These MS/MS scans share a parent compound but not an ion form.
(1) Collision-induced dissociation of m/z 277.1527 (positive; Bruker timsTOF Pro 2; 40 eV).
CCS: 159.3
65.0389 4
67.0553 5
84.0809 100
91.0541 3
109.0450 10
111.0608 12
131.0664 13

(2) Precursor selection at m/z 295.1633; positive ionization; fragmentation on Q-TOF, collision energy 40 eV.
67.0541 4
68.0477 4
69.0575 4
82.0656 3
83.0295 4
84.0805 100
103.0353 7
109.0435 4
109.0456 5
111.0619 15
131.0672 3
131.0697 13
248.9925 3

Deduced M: 294.1560 from 277.1527 as [M+H-H2O]+; 294.1560 from 295.1633 as [M+H]+.
{"formula": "C13H21F3N2O2", "fragments": "from the [M+H-H2O]+ precursor, 131.0664 C7H9F2+; 111.0608 C7H8F+; 109.0450 C7H6F+; 84.0809 C5H10N+; 67.0553 C5H7+", "smiles": "CC1(O)CC(NC(=O)NC(C2CCCC2)C(F)(F)F)C1"}
